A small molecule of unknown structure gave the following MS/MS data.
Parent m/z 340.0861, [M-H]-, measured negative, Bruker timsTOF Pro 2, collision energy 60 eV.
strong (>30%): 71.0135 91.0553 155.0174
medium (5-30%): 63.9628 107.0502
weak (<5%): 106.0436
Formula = C15H19NO6S
Rdbe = 7
Groups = carboxylic acid, amide, benzene ring, morpholine
Smiles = Cc1ccc(S(=O)(=O)CCC(=O)N2CCOCC2C(=O)O)cc1
